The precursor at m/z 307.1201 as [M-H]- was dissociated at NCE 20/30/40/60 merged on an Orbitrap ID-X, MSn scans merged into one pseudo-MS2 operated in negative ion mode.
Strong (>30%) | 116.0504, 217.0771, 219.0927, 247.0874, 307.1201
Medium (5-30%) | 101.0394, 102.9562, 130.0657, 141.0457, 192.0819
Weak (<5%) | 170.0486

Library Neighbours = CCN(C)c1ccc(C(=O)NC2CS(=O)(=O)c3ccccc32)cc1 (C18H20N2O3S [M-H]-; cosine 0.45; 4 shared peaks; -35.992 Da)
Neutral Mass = 308.1273
Candidate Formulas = C17H16N4O2 (+0.2 ppm), C17H24OS2 (+1.7 ppm), C10H16N10S (-2.1 ppm), C9H20N6O4S (+2.3 ppm), C12H19F3N4S (-2.8 ppm); 18 CHNOPSFCl formulas within 5 ppm
Formula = C17H16N4O2
Fragments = 170.0486 C10H6N2O-, 141.0457 C9H5N2-, 116.0504 C8H6N-
Groups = amide; methoxy; benzene ring
Smiles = COc1ccccc1NC(=O)Cn1cc(-c2ccccc2)nn1
